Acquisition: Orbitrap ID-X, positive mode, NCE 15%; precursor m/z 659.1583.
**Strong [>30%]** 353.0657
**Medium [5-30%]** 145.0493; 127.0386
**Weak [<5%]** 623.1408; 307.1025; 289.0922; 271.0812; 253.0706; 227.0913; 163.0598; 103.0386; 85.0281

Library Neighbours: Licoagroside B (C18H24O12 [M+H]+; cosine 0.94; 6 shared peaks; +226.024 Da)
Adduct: [M+H]+
Formula: C31H30O16
Fragments: 353.0657 C19H13O7+, 163.0598 C6H11O5+, 145.0493 C6H9O4+, 127.0386 C6H7O3+
Groups: carboxylic acid, ester, alcohol, methoxy, glycoside, benzene ring
Name: HY-N8128
Smiles: COc1cc2cc(Oc3ccc4ccc(=O)oc4c3)c(=O)oc2cc1OC1OC(COC(=O)CC(C)(O)CC(=O)O)C(O)C(O)C1O
